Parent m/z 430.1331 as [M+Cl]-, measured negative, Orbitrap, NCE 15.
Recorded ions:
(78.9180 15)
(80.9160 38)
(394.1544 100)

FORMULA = C22H22FN3O3
RDBE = 13
SMILES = N1C(=O)N(Cc2ccc(C)cc2)C(=O)C12CCCN(C(=O)c1cccc(F)c1)C2
